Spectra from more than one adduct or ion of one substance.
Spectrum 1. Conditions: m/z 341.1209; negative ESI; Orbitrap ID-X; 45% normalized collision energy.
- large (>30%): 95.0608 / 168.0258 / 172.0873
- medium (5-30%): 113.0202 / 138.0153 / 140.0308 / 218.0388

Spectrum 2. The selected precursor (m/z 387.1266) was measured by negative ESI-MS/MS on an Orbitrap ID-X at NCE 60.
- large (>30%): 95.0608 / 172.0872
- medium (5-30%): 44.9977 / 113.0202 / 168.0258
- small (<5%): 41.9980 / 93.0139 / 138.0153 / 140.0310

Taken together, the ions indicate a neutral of 342.1282 from 341.1209 as [M-H]-; 342.1284 from 387.1266 as [M+HCOO]-.
formula	C18H16F2N4O
fragments	from the [M+HCOO]- precursor, 172.0872 C10H10N3-; 113.0202 C6H3F2-; 95.0608 C5H7N2-
name	N-[(3,5-DIFLUOROPHENYL)METHYL]-6-(3,5-DIMETHYL-1H-PYRAZOL-1-YL)PYRIDINE-3-CARBOXAMIDE
smiles	Cc1cc(C)n(-c2ccc(C(=O)NCc3cc(F)cc(F)c3)cn2)n1
